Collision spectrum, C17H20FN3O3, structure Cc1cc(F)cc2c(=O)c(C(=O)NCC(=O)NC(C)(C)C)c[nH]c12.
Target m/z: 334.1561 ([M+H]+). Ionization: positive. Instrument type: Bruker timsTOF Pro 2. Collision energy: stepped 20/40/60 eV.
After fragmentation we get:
small at m/z 101.039	160.057 [C10H7FN+]	334.156 [C17H21FN3O3+].
medium at m/z 148.057 [C9H7FN+]	176.052 [C10H7FNO+].
large at m/z 204.046 [C11H7FNO2+]	233.073 [C12H10FN2O2+]	261.068 [C13H10FN2O3+].
